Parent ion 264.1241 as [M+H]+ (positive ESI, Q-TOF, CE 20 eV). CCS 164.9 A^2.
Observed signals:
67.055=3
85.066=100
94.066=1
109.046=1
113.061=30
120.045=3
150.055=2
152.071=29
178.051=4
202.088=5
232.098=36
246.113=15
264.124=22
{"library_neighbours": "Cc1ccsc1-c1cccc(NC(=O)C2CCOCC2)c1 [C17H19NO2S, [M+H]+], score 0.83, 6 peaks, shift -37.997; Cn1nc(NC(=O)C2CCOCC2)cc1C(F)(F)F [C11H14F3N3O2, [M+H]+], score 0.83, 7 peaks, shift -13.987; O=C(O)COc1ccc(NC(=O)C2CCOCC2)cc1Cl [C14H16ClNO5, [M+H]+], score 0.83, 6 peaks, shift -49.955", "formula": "C14H17NO4", "fragments": "246.113 C14H16NO3+; 232.098 C13H14NO3+; 202.088 C12H12NO2+; 178.051 C9H8NO3+; 152.071 C8H10NO2+; 113.061 C6H9O2+; 85.066 C5H9O+; 67.055 C5H7+", "smiles": "COC(=O)c1cccc(NC(=O)C2CCOCC2)c1", "name": "methyl 3-(oxane-4-amido)benzoate"}
